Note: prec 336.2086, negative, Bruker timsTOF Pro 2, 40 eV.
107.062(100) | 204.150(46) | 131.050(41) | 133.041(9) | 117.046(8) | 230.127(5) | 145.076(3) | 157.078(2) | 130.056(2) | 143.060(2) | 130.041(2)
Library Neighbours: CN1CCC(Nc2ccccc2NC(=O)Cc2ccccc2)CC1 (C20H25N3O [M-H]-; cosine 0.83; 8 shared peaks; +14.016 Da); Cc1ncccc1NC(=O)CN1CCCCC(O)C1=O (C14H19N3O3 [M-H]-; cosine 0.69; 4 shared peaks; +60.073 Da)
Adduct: [M-H]-
Candidate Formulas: C21H27N3O (+1.4 ppm), C11H25F2N9O (+2.6 ppm), C14H24FN9 (+5.9 ppm), C15H32ClN3O3 (+7.9 ppm), C13H28FN5O4 (+9.9 ppm); 18 CHNOPSFCl formulas within 10 ppm
Formula: C21H27N3O
Precursor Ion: C21H26N3O-
Fragments: 204.150 C12H18N3-, 131.050 C9H7O-, 107.062 C6H7N2-
Smiles: Cc1ccc(CC(=O)Nc2ccccc2NC2CCN(C)CC2)cc1
